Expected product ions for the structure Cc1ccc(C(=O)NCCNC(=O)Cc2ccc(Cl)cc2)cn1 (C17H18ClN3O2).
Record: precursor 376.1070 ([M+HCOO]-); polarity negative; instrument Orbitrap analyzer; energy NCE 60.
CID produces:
mz,intensity,formula
41.998,72,CNO-
44.998,49,
85.040,36,C3H5N2O-
92.050,52,C6H6N-
125.016,36,C7H6Cl-
150.995,25,C8H4ClO-
178.098,100,C9H12N3O-
281.115,2,
